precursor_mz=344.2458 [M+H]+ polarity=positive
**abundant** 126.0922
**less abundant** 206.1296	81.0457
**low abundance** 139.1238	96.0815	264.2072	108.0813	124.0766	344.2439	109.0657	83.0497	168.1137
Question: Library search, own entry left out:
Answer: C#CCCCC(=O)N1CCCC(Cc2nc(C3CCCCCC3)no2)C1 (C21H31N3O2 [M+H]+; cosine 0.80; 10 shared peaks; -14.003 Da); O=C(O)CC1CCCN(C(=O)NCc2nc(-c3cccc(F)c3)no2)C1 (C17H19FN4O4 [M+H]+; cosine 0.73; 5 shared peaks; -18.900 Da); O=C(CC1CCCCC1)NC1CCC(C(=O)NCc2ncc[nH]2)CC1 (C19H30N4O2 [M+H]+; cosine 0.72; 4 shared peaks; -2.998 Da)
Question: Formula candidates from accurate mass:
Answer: C16H30FN5O2 (+0.5 ppm), C17H34N3O2P (-1.0 ppm), C19H29N5O (+3.8 ppm); 10 CHNOPSFCl formulas within 10 ppm
Question: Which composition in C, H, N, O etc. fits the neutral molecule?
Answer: C19H29N5O
Question: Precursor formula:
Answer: C19H30N5O+
Question: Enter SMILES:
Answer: c1cc(CN2CCCC(Cc3nc(C4CCCCCC4)no3)C2)n[nH]1
Question: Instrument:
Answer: Bruker timsTOF Pro 2
Question: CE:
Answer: 40 eV
Question: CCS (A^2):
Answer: 191.3
